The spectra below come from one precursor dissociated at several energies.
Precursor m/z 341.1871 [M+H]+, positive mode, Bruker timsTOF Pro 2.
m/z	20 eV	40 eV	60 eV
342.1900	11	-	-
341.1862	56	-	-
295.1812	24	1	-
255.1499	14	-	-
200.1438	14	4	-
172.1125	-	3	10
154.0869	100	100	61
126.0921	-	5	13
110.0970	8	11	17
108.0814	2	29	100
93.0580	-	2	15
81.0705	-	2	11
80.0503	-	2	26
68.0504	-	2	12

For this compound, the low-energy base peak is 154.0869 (C8H12NO2+) and the high-energy base peak is 108.0814 (C7H10N+).
Which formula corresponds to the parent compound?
C20H24N2O3
Enter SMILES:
C1N(C(=O)C2CCC(C(=O)O)N2C2CC2)c2ccccc2C12CCC2
